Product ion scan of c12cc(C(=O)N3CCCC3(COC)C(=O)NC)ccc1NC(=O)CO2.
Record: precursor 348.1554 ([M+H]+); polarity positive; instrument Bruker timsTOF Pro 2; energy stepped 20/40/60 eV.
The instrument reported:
strong (>30%): 176.0352 [C9H6NO3+]
medium (5-30%): 92.0496 [C6H6N+] 106.0279 [C6H4NO+] 148.0402 [C8H6NO2+] 289.1171 [C15H17N2O4+] 316.1306 [C16H18N3O4+]
weak (<5%): 114.0909 [C6H12NO+] 317.1100
